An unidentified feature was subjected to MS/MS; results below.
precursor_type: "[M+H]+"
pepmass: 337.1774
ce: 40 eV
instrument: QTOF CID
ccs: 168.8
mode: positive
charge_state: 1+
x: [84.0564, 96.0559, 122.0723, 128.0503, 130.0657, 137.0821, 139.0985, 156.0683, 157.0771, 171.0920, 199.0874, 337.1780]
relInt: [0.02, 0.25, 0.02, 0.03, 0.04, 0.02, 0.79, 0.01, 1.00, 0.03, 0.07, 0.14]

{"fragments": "157.0771 C10H9N2+, 139.0985 C6H11N4+, 96.0559 C4H6N3+", "formula": "C18H20N6O", "smiles": "Cc1nnc2n1CCN(C(=O)CCc1cnn(-c3ccccc3)c1)C2"}
